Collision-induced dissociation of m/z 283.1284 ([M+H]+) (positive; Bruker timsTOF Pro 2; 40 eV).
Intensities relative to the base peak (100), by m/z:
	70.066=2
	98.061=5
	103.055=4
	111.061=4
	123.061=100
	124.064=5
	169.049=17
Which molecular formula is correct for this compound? C14H19FN2OS. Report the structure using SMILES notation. CSCc1cc(F)ccc1CNC(=O)C1CCNC1.
